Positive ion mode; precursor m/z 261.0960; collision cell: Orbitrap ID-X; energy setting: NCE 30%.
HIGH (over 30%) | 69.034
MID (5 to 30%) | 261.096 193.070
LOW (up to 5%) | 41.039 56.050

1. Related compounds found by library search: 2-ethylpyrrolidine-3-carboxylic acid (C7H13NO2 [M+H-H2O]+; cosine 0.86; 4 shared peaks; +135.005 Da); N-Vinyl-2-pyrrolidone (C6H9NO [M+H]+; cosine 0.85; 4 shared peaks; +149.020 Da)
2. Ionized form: [M+H]+
3. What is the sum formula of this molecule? C10H11F3N4O
4. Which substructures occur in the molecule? amide, trifluoromethyl
5. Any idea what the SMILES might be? O=C(C1CC1)N1CCn2c(nnc2C(F)(F)F)C1
